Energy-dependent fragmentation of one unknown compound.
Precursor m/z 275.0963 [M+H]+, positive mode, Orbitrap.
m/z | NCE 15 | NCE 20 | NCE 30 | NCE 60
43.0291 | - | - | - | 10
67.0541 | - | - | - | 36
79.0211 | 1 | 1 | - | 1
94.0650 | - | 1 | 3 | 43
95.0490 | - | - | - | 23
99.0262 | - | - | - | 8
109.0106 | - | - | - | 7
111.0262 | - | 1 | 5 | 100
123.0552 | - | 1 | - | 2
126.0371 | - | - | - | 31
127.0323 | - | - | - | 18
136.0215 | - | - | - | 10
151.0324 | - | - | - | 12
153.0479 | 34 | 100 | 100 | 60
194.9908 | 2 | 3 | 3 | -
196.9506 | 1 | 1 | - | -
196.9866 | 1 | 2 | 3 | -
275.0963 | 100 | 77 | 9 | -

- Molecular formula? C13H14N4OS
- What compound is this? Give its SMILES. O=C(NC1CCc2nc(N)sc2C1)c1ccncc1
